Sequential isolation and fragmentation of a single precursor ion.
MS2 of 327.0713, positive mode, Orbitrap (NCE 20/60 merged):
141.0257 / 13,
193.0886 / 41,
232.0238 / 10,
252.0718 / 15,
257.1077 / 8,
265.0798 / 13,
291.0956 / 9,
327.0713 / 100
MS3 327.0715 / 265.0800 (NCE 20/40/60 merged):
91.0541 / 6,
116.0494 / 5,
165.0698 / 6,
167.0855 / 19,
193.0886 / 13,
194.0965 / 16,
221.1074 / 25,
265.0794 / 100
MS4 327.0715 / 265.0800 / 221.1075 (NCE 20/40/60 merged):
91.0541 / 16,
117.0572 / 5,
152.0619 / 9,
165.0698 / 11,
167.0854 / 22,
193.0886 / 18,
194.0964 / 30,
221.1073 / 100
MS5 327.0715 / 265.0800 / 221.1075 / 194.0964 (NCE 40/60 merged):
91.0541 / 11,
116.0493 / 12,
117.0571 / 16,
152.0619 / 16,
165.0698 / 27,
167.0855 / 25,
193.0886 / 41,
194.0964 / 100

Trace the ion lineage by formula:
C18H16ClN2S+, minus C2H3Cl gives C16H13N2S+, minus CS gives C15H13N2+, minus CHN gives C14H12N+
Fragmented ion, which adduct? [M+H]+. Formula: C18H15ClN2S. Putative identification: 6-Chloro-2,3-diphenyl-6,7-dihydro-5H-imidazo[2,1-b][1,3]thiazine. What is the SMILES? ClC1CSc2nc(-c3ccccc3)c(-c3ccccc3)n2C1.
